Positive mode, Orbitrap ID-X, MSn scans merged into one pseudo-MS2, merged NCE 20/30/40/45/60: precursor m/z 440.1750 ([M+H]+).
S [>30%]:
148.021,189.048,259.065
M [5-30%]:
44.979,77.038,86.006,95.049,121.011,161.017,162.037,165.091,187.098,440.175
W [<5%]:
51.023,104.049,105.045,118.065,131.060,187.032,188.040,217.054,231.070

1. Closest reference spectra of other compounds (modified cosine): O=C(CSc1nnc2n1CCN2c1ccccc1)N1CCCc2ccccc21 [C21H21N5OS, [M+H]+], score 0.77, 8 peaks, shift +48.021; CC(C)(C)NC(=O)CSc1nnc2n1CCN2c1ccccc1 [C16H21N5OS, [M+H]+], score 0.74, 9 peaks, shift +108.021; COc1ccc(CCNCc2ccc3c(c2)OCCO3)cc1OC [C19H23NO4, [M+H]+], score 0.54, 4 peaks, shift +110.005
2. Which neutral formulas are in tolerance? C22H25N5O3S (-0.2 ppm), C18H31Cl2F4NO2 (+2.1 ppm), C19H31F2NO4S2 (+3.3 ppm); 88 CHNOPSFCl formulas within 5 ppm
3. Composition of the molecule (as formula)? C22H25N5O3S
4. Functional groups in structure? amide, methoxy, aniline nitrogen, thioether, benzene ring
5. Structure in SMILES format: COc1ccc(CCNC(=O)CSc2nnc3n2CCN3c2ccccc2)cc1OC
